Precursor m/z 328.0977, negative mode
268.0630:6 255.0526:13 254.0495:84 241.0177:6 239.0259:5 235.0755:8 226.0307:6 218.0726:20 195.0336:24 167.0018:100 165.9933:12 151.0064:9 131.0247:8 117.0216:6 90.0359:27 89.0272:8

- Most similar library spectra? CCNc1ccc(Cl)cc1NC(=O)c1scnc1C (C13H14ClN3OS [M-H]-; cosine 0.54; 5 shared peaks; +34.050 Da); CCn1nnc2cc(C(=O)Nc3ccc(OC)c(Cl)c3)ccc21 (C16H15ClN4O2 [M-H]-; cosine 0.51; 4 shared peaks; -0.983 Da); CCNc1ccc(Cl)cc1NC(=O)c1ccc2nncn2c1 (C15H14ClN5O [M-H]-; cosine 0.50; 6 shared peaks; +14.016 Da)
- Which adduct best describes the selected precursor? [M-H]-
- MolecularFormula: C16H16ClN5O
- Fragment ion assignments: 195.0336 C9H8ClN2O-, 167.0018 C7H4ClN2O-, 151.0064 C7H4ClN2-, 90.0359 C6H4N-, 89.0272 C6H3N-
- Which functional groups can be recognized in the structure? amide; aniline nitrogen; benzene ring; aryl chloride
- Which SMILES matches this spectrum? CCNc1ccc(Cl)cc1NC(=O)c1ccc2c(c1)nnn2C
- Instrument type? Bruker timsTOF Pro 2
- CE: 40 eV
- Collision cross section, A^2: 182.2
